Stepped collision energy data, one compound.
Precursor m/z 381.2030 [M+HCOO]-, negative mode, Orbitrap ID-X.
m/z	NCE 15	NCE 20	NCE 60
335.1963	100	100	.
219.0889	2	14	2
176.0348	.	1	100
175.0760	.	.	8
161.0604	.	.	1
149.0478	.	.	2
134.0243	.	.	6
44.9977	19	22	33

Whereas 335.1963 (C18H27N2O4-) is the most intense fragment under gentle conditions, 176.0348 (C9H6NO3-) prevails under harsh ones.
1. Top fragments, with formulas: 335.1963 C18H27N2O4-; 176.0348 C9H6NO3-
2. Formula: C18H28N2O4
3. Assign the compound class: Organic oxygen compounds > Organooxygen compounds > Carbonyl compounds
4. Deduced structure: CCCC(=O)Nc1ccc(OCC(O)CNC(C)C)c(C(C)=O)c1
5. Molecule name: acebutolol
